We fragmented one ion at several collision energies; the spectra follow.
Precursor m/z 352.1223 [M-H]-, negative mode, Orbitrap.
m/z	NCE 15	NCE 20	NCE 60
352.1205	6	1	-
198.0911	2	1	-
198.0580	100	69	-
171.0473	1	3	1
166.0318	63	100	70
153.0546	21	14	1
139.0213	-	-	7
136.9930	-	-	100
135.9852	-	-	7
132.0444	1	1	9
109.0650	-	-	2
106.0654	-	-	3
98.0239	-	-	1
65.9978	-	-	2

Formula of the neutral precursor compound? C17H23NO5S. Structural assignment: CCCc1cc(C(=O)OC)c(NC(=O)C2CCCCC2C(=O)O)s1. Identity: 2-({[3-(methoxycarbonyl)-5-propylthien-2-yl]amino}carbonyl)cyclohexanecarboxylic acid.
